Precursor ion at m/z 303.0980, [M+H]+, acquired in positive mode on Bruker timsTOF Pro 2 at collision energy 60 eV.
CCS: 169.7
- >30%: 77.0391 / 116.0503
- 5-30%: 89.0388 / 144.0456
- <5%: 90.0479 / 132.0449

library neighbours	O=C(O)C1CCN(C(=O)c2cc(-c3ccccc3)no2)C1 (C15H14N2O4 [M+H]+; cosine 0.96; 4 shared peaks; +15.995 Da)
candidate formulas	C15H14N2O5 (+1.5 ppm), C11H21F2O3PS (-3.3 ppm), C12H21ClF2O2S (-3.8 ppm), C19H14N2S (+9.8 ppm); 52 CHNOPSFCl formulas within 10 ppm
formula	C15H14N2O5
fragments	144.0456 C9H6NO+, 116.0503 C8H6N+, 77.0391 C6H5+
rdbe	10
smiles	O=C(O)C1CN(C(=O)c2cc(-c3ccccc3)no2)CCO1
name	4-(3-phenyl-1,2-oxazole-5-carbonyl)morpholine-2-carboxylic acid
